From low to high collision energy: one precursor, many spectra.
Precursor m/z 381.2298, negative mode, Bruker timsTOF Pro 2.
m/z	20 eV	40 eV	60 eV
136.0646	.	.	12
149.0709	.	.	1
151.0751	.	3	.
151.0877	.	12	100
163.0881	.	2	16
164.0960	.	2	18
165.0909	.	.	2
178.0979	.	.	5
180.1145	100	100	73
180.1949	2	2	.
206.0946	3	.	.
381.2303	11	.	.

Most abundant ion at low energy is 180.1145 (C9H14N3O-); at high energy it is 151.0877 (C8H11N2O-).
What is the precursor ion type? [M-H]-
Write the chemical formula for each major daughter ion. 180.1145 C9H14N3O-, 164.0960 C9H12N2O-, 163.0881 C9H11N2O-, 151.0877 C8H11N2O-, 136.0646 C7H8N2O-
Assigned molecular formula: C22H30N4O2
Structure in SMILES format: CCc1n[nH]c(=O)c(CNC(=O)NC2c3ccccc3CCCC2C)c1CC
